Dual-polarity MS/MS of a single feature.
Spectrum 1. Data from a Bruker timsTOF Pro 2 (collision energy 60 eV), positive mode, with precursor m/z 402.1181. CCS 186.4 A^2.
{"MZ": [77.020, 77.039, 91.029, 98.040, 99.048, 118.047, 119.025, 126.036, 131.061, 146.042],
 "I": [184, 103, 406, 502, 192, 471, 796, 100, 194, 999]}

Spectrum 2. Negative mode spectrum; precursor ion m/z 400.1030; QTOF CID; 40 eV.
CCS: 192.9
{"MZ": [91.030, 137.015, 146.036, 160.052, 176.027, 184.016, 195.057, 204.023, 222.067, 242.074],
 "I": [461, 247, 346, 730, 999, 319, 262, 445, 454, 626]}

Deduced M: 401.1108 from 402.1181 as [M+H]+, 401.1103 from 400.1030 as [M-H]-.
Question: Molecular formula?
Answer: C19H14F3N5O2
Question: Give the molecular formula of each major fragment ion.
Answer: from the [M-H]- precursor, 242.074 C13H9FN3O-, 222.067 C13H8N3O-, 160.052 C8H6N3O-, 146.036 C7H4N3O-, 91.030 C5H3N2-
Question: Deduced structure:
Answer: N#Cc1ccc(C(=O)N2CCC(c3nc(-c4ccccc4)no3)(C(F)(F)F)C2)[nH]1
